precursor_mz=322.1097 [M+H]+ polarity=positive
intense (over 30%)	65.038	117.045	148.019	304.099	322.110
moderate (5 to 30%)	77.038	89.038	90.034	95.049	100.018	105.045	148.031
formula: C17H12FN5O
fragments: 304.099 C17H11FN5+, 148.019 C8H3FNO+, 117.045 C7H5N2+
smiles: Cc1nc(NC(=O)c2ccc(C#N)cc2F)nn1-c1ccccc1
instrument: Orbitrap ID-X, MSn scans merged into one pseudo-MS2
collision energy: NCE 20/40/45/60 merged
